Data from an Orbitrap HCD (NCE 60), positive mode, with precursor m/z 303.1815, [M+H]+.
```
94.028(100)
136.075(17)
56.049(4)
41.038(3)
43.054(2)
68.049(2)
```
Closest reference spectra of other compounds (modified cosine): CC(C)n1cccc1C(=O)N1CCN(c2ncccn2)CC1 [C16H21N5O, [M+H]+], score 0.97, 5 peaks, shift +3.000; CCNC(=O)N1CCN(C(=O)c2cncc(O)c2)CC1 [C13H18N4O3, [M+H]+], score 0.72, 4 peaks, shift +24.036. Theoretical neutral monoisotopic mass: 302.1743. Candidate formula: C16H22N4O2. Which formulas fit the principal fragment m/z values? 136.075 C8H10NO+; 94.028 C5H4NO+. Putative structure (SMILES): Cc1nc(C2(NC(=O)c3cccn3C(C)C)CCCC2)no1.
